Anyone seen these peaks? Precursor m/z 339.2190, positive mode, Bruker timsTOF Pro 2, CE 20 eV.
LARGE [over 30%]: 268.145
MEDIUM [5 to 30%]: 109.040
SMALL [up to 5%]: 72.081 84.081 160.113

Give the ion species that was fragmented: [M+H]+
Which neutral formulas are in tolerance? C19H31ClN2O (-2.3 ppm), C12H28ClFN8 (+2.3 ppm), C20H26N4O (+3.1 ppm), C10H24F2N10O (+4.3 ppm); 23 CHNOPSFCl formulas within 10 ppm
Which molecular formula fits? C20H26N4O
Which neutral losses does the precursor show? C4H9N (pyrrolidine) to 268.145
Structure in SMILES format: Cc1[nH]ncc1C(=O)N1CCC(c2ccccc2)(N2CCCC2)CC1
